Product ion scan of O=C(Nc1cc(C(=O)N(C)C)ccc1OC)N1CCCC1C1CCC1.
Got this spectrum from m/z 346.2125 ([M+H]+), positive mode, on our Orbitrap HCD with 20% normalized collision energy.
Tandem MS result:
{"mass": [67.0540, 109.1009, 124.1117, 126.0911, 126.1274, 129.1379, 130.0649, 152.0703, 152.1067, 176.0343, 195.1125, 221.0919, 301.1545, 346.2112],
 "I": [7, 13, 3, 3, 31, 3, 26, 5, 31, 8, 34, 14, 100, 23],
 "ann": ["C5H7+", "C8H13+", "C8H14N+", "C7H12NO+", "C8H16N+", "", "C9H8N+", "C8H10NO2+", "C9H14NO+", "C9H6NO3+", "C10H15N2O2+", "C11H13N2O3+", "C17H21N2O3+", "C19H28N3O3+"]}
